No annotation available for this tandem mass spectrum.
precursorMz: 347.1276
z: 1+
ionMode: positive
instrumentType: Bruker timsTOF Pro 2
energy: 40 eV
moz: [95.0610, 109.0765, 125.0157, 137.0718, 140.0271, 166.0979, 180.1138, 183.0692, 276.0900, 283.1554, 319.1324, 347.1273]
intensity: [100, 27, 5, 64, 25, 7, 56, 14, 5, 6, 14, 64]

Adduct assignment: [M+H]+
Enter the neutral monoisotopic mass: 346.1197
What's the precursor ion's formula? C17H20ClN4O2+
What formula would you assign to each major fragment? 180.1138 C9H14N3O+; 137.0718 C7H9N2O+; 95.0610 C5H7N2+
Formula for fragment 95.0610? C5H7N2+
What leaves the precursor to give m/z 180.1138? C8H6ClNO
Structurally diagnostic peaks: 125.0157 = chlorobenzyl
Formula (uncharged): C17H19ClN4O2
double_bond_equivalents: 10
What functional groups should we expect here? amide, lactam, benzene ring, piperazine, imidazole, aryl chloride
Write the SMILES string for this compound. Cn1cncc1CCC(=O)N1CCNC(=O)C1c1ccccc1Cl
